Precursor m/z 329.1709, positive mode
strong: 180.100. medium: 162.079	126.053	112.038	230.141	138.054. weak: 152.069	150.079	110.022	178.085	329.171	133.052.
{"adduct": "[M+H]+", "neutral_mass": "328.1623", "candidate_formulas": "C18H29ClOS (+2.6 ppm), C14H19F3N6 (+3.9 ppm), C15H24F4O3 (-7.7 ppm); 42 CHNOPSFCl formulas within 10 ppm", "formula": "C14H19F3N6", "smiles": "Cn1ncc2c(NCC3CCN(CC(F)(F)F)CC3)ncnc21", "instrument": "Bruker timsTOF Pro 2", "collision_energy": "40 eV", "ccs": "168.2"}
